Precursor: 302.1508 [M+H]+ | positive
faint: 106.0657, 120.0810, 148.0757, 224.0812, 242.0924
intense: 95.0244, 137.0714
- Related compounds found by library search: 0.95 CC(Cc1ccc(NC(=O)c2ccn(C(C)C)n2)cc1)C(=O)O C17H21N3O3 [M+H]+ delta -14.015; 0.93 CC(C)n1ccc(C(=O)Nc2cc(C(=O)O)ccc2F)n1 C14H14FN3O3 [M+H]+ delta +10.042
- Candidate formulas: C11H22F3N3OS (-0.1 ppm), C16H19N3O3 (+2.9 ppm), C9H24FN5OS2 (+9.6 ppm); 30 CHNOPSFCl formulas within 10 ppm
- What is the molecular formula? C16H19N3O3
- Which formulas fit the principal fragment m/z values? 137.0714 C7H9N2O+; 95.0244 C4H3N2O+
- Which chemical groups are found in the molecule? carboxylic acid; amide; benzene ring; pyrazole
- What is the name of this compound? 3-{3-[1-(propan-2-yl)-1H-pyrazole-3-amido]phenyl}propanoic acid
- Putative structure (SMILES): CC(C)n1ccc(C(=O)Nc2cccc(CCC(=O)O)c2)n1
- Which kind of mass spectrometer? Bruker timsTOF Pro 2
- Collision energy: 40 eV
- CCS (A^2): 172.6
